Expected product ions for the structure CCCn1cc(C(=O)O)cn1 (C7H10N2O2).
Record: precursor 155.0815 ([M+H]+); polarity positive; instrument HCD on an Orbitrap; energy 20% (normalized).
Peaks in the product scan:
strong (>30%): 113.034 155.081
medium (5-30%): 41.038 43.054 69.044 109.076
weak (<5%): 95.024 111.091
